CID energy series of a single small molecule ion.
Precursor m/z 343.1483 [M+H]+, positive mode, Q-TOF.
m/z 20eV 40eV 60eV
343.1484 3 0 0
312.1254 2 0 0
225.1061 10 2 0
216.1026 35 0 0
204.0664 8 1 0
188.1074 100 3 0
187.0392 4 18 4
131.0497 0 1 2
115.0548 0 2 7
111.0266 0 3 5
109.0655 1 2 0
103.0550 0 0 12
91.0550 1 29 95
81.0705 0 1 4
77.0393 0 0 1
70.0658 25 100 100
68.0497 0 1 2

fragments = 103.0550 C8H7+, 91.0550 C7H7+, 70.0658 C4H8N+
formula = C19H22N2O2S
smiles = c1cccc(CC(=O)N2CCCC2C(=O)NCCc2cccs2)c1
